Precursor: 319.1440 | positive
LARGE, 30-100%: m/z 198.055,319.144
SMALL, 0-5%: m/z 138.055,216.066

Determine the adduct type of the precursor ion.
[M+H]+
Monoisotopic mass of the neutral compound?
318.1368
Formula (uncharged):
C20H18N2O2
Can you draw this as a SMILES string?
c1ccc(C(=O)Nc2ccc(C)c(C)c2)cc1Oc1ccccn1
Which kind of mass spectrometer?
Orbitrap ID-X
Which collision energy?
20% (normalized)
